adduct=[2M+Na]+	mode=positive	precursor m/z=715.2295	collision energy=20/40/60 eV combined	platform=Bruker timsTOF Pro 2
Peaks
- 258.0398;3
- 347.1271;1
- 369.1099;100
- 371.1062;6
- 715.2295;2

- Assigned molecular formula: C17H19ClN4O2
- Annotated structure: Cc1cc(C(=O)NC2CCCCNC2=O)nn1-c1ccccc1Cl
